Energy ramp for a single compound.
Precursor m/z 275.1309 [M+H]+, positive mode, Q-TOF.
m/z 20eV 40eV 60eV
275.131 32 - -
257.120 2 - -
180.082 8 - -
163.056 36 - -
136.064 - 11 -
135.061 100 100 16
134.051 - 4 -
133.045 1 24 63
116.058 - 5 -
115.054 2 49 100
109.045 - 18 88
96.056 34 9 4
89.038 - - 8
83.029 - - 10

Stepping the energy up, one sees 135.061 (C9H8F+) lose its lead to 115.054 (C9H7+).
1. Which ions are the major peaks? 163.056 C10H8FO+; 135.061 C9H8F+; 133.045 C9H6F+; 115.054 C9H7+; 109.045 C7H6F+; 96.056 C4H6N3+
2. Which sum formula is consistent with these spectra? C14H15FN4O
3. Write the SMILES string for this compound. CC(NC(=O)C1(c2cccc(F)c2)CC1)c1nc[nH]n1
